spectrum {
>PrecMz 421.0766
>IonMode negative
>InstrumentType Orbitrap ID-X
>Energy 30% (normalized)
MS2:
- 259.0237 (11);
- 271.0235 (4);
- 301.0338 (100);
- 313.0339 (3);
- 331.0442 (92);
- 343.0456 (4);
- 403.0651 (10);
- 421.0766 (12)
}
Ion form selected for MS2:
[M-H]-
Which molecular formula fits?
C19H18O11
How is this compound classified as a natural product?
Shikimates and Phenylpropanoids / Xanthones / Plant xanthones
Proposed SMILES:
OCC1OC(c2c(O)cc3oc4cc(O)c(O)cc4c(=O)c3c2O)C(O)C(O)C1O
Identify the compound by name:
Mangiferin
